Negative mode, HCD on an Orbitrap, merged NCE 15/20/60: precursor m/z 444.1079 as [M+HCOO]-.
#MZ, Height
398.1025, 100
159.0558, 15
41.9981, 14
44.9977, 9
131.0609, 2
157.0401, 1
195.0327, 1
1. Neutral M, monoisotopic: 399.1098
2. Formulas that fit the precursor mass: C18H18N5O4P (+0.1 ppm), C19H18ClN5O3 (-0.3 ppm), C16H27ClFNO3S2 (-2.0 ppm), C14H27Cl2N5S2 (+3.0 ppm), C12H23ClFN7OS2 (+4.7 ppm); 82 CHNOPSFCl formulas within 5 ppm
3. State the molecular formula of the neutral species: C19H18ClN5O3
4. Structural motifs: amide, urea, benzene ring, aryl chloride
5. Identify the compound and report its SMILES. NC(=O)N1CCc2cc(NC(=O)c3cc(N4CCNC4=O)ccc3Cl)ccc21
